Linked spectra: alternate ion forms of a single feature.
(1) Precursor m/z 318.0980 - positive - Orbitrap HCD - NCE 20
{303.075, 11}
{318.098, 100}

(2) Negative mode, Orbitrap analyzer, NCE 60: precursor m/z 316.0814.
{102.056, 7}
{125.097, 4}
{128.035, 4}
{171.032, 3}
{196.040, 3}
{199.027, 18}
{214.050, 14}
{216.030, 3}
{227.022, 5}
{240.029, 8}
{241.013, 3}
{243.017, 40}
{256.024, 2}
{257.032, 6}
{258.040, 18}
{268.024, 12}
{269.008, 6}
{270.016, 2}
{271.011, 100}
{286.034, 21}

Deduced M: 317.0907 from 318.0980 as [M+H]+; 317.0887 from 316.0814 as [M-H]-.
- Neutral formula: C16H15NO6
- Note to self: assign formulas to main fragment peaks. from the [M-H]- precursor, 286.034 C14H8NO6-; 268.024 C14H6NO5-; 258.040 C13H8NO5-; 257.032 C13H7NO5-; 240.029 C13H6NO4-
- NPClassifier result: Alkaloids / Anthranilic acid alkaloids / Acridone alkaloids
- SMILES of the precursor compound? COc1c(O)ccc2c(=O)c3c(O)cc(O)c(OC)c3n(C)c12
- What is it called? buxifoliadine-H
- Family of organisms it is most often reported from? Rutaceae
